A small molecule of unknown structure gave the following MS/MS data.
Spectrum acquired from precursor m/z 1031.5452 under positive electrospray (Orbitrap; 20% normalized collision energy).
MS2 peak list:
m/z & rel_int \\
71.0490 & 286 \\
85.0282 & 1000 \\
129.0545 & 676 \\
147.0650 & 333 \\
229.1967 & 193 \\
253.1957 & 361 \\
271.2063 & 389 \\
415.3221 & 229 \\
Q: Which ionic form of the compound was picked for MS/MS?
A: [M+H]+
Q: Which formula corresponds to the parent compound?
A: C51H82O21
Q: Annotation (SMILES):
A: CC1=C(CCC(C)COC2OC(CO)C(O)C(O)C2O)OC2CC3C4CC=C5CC(OC6OC(CO)C(OC7OC(C)C(O)C(O)C7O)C(O)C6OC6OC(C)C(O)C(O)C6O)CCC5(C)C4CCC3(C)C12
Q: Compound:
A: Pseudoprotodioscin
Q: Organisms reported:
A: Smilax china, Dioscorea panthaica, Smilax stans, among others
